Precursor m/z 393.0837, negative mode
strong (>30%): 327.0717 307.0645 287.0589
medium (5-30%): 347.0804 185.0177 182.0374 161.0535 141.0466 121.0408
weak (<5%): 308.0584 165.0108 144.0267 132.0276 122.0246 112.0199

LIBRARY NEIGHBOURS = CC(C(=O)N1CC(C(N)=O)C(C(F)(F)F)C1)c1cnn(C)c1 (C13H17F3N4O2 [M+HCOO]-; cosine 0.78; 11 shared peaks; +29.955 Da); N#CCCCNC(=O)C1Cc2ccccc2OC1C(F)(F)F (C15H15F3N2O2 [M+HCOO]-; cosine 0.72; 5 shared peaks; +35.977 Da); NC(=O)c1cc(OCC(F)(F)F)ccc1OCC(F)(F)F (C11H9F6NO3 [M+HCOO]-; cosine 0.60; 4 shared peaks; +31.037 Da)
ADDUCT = [M+HCOO]-
NEUTRAL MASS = 348.0852
FORMULA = C15H16ClF3N2O2
PRECURSOR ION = C16H17ClF3N2O4-
FRAGMENTS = 327.0717 C15H14ClF2N2O2-; 307.0645 C15H13ClFN2O2-; 287.0589 C15H12ClN2O2-
GROUPS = amide, benzene ring, pyrrolidine, trifluoromethyl, aryl chloride
SMILES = O=C(N)C1CN(C(=O)Cc2cccc(C)c2Cl)CC1C(F)(F)F
INSTRUMENT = Bruker timsTOF Pro 2
COLLISION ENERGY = 20 eV
CCS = 193.7
